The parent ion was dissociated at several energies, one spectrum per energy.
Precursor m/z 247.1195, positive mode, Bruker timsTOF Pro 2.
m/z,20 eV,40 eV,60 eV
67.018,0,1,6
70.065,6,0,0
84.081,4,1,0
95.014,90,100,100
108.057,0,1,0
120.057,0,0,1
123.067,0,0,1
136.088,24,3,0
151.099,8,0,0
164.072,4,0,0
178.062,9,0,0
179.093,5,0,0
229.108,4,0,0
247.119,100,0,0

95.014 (C5H3O2+) becomes the base peak at high energy, while 247.119 (C12H15N4O2+) holds that role at low energy.
adduct: [M+H]+
fragments: 136.088 C7H10N3+; 95.014 C5H3O2+
formula: C12H14N4O2
smiles: O=C(c1ccoc1)N1CCCCC1c1nc[nH]n1
